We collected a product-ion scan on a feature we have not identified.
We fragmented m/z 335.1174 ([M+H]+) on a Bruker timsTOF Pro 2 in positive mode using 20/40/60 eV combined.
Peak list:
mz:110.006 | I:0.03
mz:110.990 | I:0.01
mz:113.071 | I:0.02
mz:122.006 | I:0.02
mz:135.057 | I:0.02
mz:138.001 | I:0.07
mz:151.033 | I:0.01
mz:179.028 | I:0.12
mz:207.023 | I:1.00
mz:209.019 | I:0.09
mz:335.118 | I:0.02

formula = C15H18N4O3S
smiles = CC(=O)N1CCN(C(=O)c2sc3ncn(C)c(=O)c3c2C)CC1
name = 6-(4-acetylpiperazine-1-carbonyl)-3,5-dimethyl-3H,4H-thieno[2,3-d]pyrimidin-4-one
